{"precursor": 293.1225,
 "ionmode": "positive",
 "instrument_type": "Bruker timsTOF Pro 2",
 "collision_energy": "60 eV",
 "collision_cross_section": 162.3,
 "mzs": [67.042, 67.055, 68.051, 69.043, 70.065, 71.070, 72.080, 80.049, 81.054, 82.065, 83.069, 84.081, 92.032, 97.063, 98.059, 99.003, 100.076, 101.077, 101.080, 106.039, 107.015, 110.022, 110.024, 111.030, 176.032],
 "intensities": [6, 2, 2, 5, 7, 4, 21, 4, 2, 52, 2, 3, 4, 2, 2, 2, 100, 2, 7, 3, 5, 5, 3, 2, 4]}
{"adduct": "[M+H]+", "formula": "C11H15F3N4O2", "smiles": "FC(F)(F)Cn1cc(NC(=O)C2NCCOC2C)cn1", "name": "(2R,3S)-2-methyl-N-[1-(2,2,2-trifluoroethyl)-1H-pyrazol-4-yl]morpholine-3-carboxamide"}
